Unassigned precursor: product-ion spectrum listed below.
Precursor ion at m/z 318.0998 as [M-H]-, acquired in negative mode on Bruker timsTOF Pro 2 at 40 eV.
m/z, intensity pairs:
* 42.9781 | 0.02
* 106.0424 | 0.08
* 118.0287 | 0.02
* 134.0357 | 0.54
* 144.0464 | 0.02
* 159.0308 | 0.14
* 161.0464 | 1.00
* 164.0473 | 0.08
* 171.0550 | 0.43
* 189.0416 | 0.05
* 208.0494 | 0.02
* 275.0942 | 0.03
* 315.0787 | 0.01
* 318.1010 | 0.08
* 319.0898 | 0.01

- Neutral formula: C17H13N5O2
- Compound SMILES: O=C(NCc1nc(-c2ccco2)n[nH]1)c1ccc2ccccc2n1
